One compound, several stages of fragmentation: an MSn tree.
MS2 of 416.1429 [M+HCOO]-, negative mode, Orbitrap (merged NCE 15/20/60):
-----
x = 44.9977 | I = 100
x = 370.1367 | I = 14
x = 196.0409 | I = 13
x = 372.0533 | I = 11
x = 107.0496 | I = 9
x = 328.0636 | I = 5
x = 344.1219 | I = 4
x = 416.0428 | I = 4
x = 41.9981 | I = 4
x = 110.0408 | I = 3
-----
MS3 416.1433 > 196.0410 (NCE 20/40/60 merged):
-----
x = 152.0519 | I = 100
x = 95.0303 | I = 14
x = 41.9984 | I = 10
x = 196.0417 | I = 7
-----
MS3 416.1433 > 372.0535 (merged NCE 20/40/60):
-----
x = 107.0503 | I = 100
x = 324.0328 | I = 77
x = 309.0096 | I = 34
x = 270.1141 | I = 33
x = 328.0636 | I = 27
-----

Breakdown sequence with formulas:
C21H20F2N3O4- -(FH11N)-> C21H9FN2O4-
Q: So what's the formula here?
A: C20H19F2N3O2
Q: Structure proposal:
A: O=C(NC1CCN(c2ccccc2F)C1=O)N1CCc2cc(F)ccc2C1
Q: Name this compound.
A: 6-fluoro-N-[1-(2-fluorophenyl)-2-oxopyrrolidin-3-yl]-1,2,3,4-tetrahydroisoquinoline-2-carboxamide
